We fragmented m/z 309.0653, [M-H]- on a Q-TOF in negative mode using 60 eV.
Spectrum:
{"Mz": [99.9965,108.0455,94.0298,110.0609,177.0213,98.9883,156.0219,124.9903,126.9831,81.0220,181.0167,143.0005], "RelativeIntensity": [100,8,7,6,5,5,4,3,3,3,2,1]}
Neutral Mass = 310.0720
Precursor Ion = C14H14ClN2O4-
Fragments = 110.0609 C6H8NO-, 108.0455 C6H6NO-, 99.9965 C4H3ClN-, 98.9883 C4H2ClN-, 94.0298 C5H4NO-
Formula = C14H15ClN2O4
Name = 5-{[(4-chloro-1-ethyl-1H-pyrrol-2-yl)formamido]methyl}-2-methylfuran-3-carboxylic acid
Smiles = CCn1cc(Cl)cc1C(=O)NCc1cc(C(=O)O)c(C)o1
